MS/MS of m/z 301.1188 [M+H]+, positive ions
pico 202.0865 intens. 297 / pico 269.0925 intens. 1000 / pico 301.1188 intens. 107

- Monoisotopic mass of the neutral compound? 300.1110
- Formula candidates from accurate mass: C16H16N2O4 (+1.7 ppm), C13H17FN2O5 (-2.1 ppm), C17H12N6 (-2.7 ppm), C8H20N4O6S (+3.9 ppm); 21 CHNOPSFCl formulas within 5 ppm
- Neutral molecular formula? C16H16N2O4
- Determine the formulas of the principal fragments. 269.0925 C15H13N2O3+, 202.0865 C12H12NO2+
- Losses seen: CH4O (methanol) to 269.0925
- Can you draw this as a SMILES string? COC(=O)C1=C(N)OC2=C(C(=O)CCC2)C1c1cccnc1
- Instrument: Orbitrap ID-X
- Collision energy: 30% (normalized)
